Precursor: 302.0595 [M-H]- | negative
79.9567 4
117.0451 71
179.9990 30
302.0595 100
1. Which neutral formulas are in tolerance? C12H15FNO5P (-1.4 ppm), C14H13N3O3S (-3.3 ppm), C8H12F3N3O6 (-3.4 ppm), C11H15Cl2N5O (+4.7 ppm); 25 CHNOPSFCl formulas within 5 ppm
2. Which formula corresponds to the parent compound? C14H13N3O3S
3. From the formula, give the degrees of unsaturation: 10
4. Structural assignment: COc1ccccc1NS(=O)(=O)c1c[nH]c2ncccc12
5. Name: N-(2-methoxyphenyl)-1H-pyrrolo[2,3-b]pyridine-3-sulfonamide
6. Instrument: Orbitrap ID-X
7. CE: NCE 20
